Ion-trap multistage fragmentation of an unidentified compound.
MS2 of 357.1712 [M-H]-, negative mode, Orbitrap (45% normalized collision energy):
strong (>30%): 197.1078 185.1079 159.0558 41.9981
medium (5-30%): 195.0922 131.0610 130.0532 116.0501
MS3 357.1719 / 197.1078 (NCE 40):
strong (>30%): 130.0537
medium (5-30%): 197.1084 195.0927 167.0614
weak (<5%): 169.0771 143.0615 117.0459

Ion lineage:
C22H21N4O-, minus C9H8N2O gives C13H13N2-
formula	C22H22N4O
smiles	C(c1nc2ccccc2[nH]1)C1CCN(C(=O)c2ccc(C#N)cc2C)CC1
